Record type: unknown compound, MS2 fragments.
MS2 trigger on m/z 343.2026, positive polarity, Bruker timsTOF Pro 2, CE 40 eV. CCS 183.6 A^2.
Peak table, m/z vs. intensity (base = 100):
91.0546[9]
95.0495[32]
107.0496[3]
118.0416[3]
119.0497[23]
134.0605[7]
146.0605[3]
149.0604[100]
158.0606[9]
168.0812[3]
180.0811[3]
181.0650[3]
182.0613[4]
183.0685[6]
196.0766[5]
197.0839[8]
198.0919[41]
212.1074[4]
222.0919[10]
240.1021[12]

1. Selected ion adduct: [M+H]+
2. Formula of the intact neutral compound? C20H26N2O3
3. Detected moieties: amide, methoxy, tertiary amine, benzene ring, pyrrolidine, furan
4. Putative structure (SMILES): COCc1ccccc1C(=O)NCC(c1ccc(C)o1)N1CCCC1
